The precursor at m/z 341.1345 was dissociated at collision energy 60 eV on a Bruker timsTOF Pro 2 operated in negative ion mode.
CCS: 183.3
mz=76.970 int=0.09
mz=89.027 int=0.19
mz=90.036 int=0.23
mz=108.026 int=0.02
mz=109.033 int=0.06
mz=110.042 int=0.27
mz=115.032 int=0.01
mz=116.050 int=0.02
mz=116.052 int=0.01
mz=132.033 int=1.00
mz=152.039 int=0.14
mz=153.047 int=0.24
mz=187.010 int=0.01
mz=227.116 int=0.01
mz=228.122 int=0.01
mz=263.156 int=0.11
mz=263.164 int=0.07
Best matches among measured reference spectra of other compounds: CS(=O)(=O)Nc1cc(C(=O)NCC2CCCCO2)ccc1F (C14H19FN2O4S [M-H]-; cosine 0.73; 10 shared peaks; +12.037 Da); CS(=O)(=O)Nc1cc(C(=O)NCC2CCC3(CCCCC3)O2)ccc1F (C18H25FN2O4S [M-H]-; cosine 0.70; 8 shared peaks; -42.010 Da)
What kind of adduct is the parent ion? [M-H]-
What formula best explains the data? C16H23FN2O3S
Give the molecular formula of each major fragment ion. 263.156 C15H20FN2O-; 153.047 C7H6FN2O-; 132.033 C7H4N2O-; 110.042 C6H5FN-; 89.027 C6H3N-; 76.970 CHO2S-
What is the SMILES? c1(NS(C)(=O)=O)cc(C(=O)NC2(C)CCCCCC2)ccc1F
